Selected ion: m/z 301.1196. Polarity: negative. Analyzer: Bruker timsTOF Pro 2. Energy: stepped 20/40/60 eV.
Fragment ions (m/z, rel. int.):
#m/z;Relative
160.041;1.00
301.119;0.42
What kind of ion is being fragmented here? [M-H]-. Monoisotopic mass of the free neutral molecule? 302.1267. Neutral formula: C16H18N2O4. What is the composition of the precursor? C16H17N2O4-. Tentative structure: CN1C(=O)c2ccc(C(=O)NCCC3CCCO3)cc2C1=O.
